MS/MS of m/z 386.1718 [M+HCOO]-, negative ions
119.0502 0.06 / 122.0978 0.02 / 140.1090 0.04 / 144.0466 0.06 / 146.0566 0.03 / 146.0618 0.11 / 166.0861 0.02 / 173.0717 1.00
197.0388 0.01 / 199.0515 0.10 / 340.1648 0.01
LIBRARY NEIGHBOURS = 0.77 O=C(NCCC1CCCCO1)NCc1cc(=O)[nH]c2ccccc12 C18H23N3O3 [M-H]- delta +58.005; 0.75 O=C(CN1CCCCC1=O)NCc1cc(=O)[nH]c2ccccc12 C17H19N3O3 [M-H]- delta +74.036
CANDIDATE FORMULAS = C19H23N3O3 (-1.0 ppm), C13H24N7O2P (+2.0 ppm), C9H21F6N7 (-7.8 ppm), C19H23F4N (-9.0 ppm); 43 CHNOPSFCl formulas within 10 ppm
FORMULA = C19H23N3O3
SMILES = O=C(NCc1coc(-c2ccccc2)n1)NC1C2CCC(C2)C1CO
INSTRUMENT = Bruker timsTOF Pro 2
COLLISION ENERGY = 40 eV
CCS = 201.6
